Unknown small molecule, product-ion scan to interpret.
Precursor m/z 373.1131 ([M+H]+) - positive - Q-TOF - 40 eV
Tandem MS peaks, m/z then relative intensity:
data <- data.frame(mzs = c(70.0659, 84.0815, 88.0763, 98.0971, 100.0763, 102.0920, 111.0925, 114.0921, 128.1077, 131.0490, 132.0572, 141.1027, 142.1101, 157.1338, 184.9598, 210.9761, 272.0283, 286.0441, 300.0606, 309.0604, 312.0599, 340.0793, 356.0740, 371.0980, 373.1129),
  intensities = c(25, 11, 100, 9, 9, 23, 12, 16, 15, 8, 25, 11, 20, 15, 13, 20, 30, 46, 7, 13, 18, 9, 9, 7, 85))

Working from [M+H]+: M = 373.1131 - 1.0073 = 372.1058 Da.
Allowing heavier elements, C16H25BrN2O3 fits at +2.6 ppm (RDBE 5).
Can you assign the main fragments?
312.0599 C14H19BrNO2+, loss of C2H7NO
286.0441 C12H17BrNO2+, loss of C4H9NO
272.0283 C11H15BrNO2+, loss of C5H11NO
210.9761 C9H8BrO+, loss of C7H18N2O2
142.1101 C7H14N2O+, loss of C9H12BrO2
132.0572 C9H8O+, loss of C7H18BrN2O2
102.0920 C5H12NO+, loss of C11H14BrNO2
88.0763 C4H10NO+, loss of C12H16BrNO2
70.0659 C4H8N+, loss of C12H18BrNO3
Fragmentation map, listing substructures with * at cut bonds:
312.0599 *CCN(CC(*)C)CC(O)COc1cccc(Br)c1
210.9761 *CC(*)COc1cccc(Br)c1
142.1101 *N1CCN(CCO)C(C)C1
Top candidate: 1-(3-bromophenoxy)-3-[4-(2-hydroxyethyl)-3-methylpiperazin-1-yl]propan-2-ol, C16H25BrN2O3, SMILES CC1CN(CC(O)COc2cccc(Br)c2)CCN1CCO
